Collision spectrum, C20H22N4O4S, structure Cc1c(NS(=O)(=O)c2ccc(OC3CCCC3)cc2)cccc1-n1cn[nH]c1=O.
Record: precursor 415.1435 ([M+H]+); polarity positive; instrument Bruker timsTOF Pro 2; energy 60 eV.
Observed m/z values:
tall [30-100%]: 106.0660 [C7H8N+]	116.0500	131.0617	146.0701 [C8H8N3+]	159.0563 [C9H7N2O+]. medium [5-30%]: 78.0463 [C6H6+]	92.0513	93.0343 [C6H5O+]	93.0499	104.0502 [C7H6N+]	117.0591	120.0699	143.0600	147.0543	148.0618	148.0846	173.0816 [C9H9N4+]	189.0789.
